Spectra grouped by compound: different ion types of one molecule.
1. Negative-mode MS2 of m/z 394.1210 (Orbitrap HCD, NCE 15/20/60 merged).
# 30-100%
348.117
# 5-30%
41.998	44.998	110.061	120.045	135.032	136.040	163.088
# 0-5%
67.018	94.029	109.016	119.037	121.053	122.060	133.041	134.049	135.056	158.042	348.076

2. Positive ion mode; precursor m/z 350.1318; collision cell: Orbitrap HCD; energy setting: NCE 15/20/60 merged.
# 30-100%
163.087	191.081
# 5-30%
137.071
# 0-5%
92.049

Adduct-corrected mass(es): 349.1228 from 394.1210 as [M+HCOO]-; 349.1245 from 350.1318 as [M+H]+.
What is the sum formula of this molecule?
C17H17F2N3O3
Assign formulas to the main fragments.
from the [M+HCOO]- precursor, 163.088 C9H11N2O-, 135.032 C7H5NO2-, 120.045 C7H6NO-, 110.061 C6H8NO-, 41.998 CNO-
Resolved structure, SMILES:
CC(C(=O)Nc1cccc(OC(F)F)c1)n1nc2c(cc1=O)CCC2
